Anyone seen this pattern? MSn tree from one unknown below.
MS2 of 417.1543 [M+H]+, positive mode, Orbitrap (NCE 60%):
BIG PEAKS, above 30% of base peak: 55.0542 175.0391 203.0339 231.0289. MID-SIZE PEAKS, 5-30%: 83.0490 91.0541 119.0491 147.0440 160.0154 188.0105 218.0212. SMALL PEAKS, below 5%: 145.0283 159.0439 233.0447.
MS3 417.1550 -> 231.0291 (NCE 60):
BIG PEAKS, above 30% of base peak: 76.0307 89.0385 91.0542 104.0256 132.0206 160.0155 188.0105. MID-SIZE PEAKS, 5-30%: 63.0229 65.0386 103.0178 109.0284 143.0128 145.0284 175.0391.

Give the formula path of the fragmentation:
C22H25O8+ -(C10H18O3)-> C12H7O5+
Q: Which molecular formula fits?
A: C22H24O8
Q: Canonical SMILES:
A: CC=C(C)C(=O)OC(COc1c2occc2c(OC)c2ccc(=O)oc12)C(C)(C)O
